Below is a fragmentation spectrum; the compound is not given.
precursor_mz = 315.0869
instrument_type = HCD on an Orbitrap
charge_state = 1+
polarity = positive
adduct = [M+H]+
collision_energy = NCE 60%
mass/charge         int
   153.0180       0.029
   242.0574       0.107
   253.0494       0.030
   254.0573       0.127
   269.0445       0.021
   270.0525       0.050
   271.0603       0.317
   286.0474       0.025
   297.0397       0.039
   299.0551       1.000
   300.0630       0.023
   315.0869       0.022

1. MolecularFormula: C17H14O6
2. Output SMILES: COc1cc(O)c2c(=O)cc(-c3ccc(O)c(OC)c3)oc2c1
3. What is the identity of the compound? Velutin
